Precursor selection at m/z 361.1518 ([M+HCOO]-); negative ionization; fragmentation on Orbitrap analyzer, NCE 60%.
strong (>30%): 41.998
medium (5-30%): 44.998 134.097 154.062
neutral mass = 316.1535
precursor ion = C17H21N4O5-
fragments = 154.062 C6H8N3O2-, 134.097 C9H12N-, 41.998 CNO-
diagnostic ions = 41.998 = cyanate
formula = C16H20N4O3
rdbe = 9
groups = urea, benzene ring, pyrimidine
smiles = CCc1ccc(NC(=O)NCc2cn(C)c(=O)[nH]c2=O)cc1C
